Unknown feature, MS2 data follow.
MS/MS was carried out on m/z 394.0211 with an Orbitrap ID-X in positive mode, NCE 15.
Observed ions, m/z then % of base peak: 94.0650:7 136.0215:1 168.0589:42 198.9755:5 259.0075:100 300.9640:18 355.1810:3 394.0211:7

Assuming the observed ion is [M+H]+, M is 394.0211 - 1.0073 = 393.0138 Da.
Elemental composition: C16H16BrN3O2S, -2.1 ppm, RDBE 10.
Key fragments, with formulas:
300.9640 C10H10BrN2O2S+, loss of C6H7N
259.0075 C9H12BrN2O2+, loss of C7H5NS
198.9755 C8H8BrO+, loss of C8H9N3OS
168.0589 C7H10N3S+, loss of C9H7BrO2
94.0650 C6H8N+, loss of C10H9BrN2O2S
Each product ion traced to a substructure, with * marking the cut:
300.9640 *C(=S)NNC(=O)Cc1ccc(OC)c(Br)c1
259.0075 *NNC(=O)Cc1ccc(OC)c(Br)c1
198.9755 *Cc1ccc(OC)c(Br)c1
168.0589 *NNC(=S)Nc1ccccc1
Assigned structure COc1ccc(CC(=O)NNC(=S)Nc2ccccc2)cc1Br; molecular formula C16H16BrN3O2S.
